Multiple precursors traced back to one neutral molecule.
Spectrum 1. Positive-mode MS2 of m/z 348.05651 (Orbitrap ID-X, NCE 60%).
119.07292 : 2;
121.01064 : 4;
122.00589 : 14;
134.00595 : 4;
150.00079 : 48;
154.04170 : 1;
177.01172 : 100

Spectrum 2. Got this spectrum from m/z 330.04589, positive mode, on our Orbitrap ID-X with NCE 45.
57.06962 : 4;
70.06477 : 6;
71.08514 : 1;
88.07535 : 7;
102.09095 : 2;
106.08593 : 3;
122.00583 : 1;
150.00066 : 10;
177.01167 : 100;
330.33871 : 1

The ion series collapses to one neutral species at 347.0492 from 348.05651 as [M+H]+; 347.0492 from 330.04589 as [M+H-H2O]+.
Predicted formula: C16H14ClN3O2S. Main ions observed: from the [M+H-H2O]+ precursor, 177.01167 C8H5N2OS+. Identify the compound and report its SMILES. O=C(NCC(O)c1cccc(Cl)c1)c1cn[nH]c1-c1ccsc1.
